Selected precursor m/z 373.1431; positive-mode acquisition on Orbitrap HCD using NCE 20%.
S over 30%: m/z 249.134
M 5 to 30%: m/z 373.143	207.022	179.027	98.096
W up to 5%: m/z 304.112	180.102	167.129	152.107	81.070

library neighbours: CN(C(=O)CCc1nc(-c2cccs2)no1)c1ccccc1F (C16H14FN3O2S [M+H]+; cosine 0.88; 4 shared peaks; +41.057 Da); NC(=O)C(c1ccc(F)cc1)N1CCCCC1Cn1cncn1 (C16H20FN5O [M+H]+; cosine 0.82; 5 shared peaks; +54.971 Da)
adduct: [M+H]+
neutral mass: 372.1368
formula: C17H20N6O2S
rdbe: 11
smiles: c1cn(CC2CCN(C(=O)CCc3nc(-c4cccs4)no3)CC2)nn1
